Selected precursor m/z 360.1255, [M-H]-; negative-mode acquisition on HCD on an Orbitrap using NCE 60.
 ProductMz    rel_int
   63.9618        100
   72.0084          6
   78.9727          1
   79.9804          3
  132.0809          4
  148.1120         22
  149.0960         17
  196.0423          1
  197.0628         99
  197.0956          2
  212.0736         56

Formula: C19H23NO4S. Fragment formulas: 212.0736 C10H14NO2S-; 197.0628 C10H13O2S-; 132.0809 C9H10N-; 72.0084 C2H2NO2-; 63.9618 O2S-. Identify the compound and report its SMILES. CC(C)(C)c1ccc(S(=O)(=O)NC(Cc2ccccc2)C(=O)O)cc1.
